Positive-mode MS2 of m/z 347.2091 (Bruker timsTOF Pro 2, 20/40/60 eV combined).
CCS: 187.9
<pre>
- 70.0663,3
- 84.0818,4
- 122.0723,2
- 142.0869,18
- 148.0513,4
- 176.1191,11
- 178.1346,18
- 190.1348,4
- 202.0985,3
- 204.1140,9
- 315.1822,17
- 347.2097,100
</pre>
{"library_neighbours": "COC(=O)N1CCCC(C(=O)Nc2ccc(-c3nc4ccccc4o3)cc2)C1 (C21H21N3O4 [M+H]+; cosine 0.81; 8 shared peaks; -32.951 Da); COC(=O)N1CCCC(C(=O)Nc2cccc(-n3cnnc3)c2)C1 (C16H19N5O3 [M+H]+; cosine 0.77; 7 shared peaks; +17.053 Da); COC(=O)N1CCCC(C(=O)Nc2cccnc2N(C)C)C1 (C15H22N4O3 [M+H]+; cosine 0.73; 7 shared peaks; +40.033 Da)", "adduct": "[M+H]+", "formula": "C18H26N4O3", "precursor_ion": "C18H27N4O3+", "fragments": "315.1822 C17H23N4O2+, 204.1140 C11H14N3O+, 178.1346 C10H16N3+, 176.1191 C10H14N3+, 142.0869 C7H12NO2+", "smiles": "COC(=O)N1CCCC(C(=O)Nc2ccc(N3CCCCC3)nc2)C1", "name": "methyl 3-{[6-(piperidin-1-yl)pyridin-3-yl]carbamoyl}piperidine-1-carboxylate"}
